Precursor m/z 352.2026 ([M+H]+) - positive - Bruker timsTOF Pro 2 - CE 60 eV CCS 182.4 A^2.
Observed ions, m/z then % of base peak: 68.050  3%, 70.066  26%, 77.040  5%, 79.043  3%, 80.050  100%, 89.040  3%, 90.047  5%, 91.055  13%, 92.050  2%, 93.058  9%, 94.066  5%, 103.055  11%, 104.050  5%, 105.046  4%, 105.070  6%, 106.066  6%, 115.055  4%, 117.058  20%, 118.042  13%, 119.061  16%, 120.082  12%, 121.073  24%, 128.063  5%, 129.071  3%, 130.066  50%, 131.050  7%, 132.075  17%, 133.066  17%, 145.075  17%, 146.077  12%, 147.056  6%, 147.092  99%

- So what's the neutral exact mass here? 351.1947
- Precursor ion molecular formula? C21H26N3O2+
- Elemental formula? C21H25N3O2
- Calc. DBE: 11
- functional_groups: methoxy, urea, benzene ring, pyridine, pyrrolidine
- Structure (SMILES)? COc1cccc(C2(CNC(=O)N3CCCC3c3ccncc3)CC2)c1
- Chemical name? N-{[1-(3-methoxyphenyl)cyclopropyl]methyl}-2-(pyridin-4-yl)pyrrolidine-1-carboxamide
